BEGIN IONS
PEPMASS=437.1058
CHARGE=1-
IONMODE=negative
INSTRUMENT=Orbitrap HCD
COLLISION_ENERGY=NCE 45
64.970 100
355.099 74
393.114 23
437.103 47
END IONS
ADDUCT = [M-H]-
FORMULA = C19H23ClN4O4S
SMILES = Cc1nn2c(c1-c1ccc(Cl)c(S(=O)(=O)NCCC(C)C)c1)NC(=O)CCC2=O
